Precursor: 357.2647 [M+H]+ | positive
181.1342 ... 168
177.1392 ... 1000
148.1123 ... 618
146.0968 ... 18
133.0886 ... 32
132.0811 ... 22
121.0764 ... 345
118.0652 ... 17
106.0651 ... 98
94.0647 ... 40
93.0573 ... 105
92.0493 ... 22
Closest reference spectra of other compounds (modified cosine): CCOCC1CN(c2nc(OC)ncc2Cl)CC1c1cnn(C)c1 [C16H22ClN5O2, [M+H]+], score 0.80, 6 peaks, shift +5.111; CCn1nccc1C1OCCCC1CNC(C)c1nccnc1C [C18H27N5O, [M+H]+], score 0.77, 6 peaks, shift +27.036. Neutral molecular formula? C21H32N4O. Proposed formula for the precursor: C21H33N4O+. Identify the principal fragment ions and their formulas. 181.1342 C10H17N2O+; 177.1392 C11H17N2+; 148.1123 C10H14N+; 133.0886 C9H11N+; 121.0764 C7H9N2+; 106.0651 C7H8N+; 94.0647 C6H8N+; 93.0573 C6H7N+. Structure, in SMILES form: CC(C)CC(NCC1CCOC1c1c(C)nn(C)c1C)c1ccccn1. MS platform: Bruker timsTOF Pro 2. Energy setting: stepped 20/40/60 eV. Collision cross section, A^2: 186.7.
